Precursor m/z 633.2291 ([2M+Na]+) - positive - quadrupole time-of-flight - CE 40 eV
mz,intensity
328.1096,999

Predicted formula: C15H19N3O2S
